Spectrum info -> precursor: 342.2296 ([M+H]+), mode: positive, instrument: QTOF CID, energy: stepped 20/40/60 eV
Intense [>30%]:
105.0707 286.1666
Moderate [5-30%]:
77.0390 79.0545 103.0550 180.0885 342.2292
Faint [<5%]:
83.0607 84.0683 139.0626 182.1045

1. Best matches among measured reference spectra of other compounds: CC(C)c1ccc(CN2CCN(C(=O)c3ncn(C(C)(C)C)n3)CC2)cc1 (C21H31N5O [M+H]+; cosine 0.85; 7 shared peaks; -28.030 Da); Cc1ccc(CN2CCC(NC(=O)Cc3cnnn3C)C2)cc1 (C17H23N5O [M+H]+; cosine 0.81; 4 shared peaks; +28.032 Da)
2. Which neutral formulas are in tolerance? C19H27N5O (+2.2 ppm), C17H32N3O2P (-2.6 ppm), C14H33FN3O3P (-6.0 ppm); 17 CHNOPSFCl formulas within 10 ppm
3. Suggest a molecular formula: C19H27N5O
4. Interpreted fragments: 286.1666 C15H20N5O+, 105.0707 C8H9+, 77.0390 C6H5+
5. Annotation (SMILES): n1cn(C(C)(C)C)nc1C(=O)N1CCN(Cc2ccccc2C)CC1
